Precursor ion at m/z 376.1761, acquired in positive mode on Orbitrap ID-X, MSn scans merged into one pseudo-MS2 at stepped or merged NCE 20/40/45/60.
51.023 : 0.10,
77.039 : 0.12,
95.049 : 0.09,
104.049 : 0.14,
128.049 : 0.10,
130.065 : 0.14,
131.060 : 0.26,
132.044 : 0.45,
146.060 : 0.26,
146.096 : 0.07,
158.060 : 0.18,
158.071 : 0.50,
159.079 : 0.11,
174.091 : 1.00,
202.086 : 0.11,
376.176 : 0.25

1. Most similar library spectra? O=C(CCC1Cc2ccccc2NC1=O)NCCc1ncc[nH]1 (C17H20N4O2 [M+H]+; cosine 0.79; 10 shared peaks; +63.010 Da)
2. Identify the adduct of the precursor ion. [M+H]+
3. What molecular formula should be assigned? C21H21N5O2
4. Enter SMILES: O=C(CCC1Cc2ccccc2NC1=O)NCc1ccc(-n2ccnc2)nc1
